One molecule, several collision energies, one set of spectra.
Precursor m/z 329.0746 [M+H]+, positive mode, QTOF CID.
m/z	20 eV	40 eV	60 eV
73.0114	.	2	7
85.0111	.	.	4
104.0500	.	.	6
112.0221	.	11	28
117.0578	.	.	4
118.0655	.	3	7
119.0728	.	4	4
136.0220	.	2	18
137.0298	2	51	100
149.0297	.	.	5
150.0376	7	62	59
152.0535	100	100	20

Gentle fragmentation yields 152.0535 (C8H10NS+) as the main ion, while stronger fragmentation makes 137.0298 (C7H7NS+) the main ion.
Q: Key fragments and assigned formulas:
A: 152.0535 C8H10NS+, 150.0376 C8H8NS+, 137.0298 C7H7NS+, 136.0220 C7H6NS+, 112.0221 C5H6NS+
Q: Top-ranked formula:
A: C12H16N4O3S2
Q: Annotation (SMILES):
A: Cc1cnc(C(NS(=O)(=O)c2c(N)noc2C)C2CC2)s1
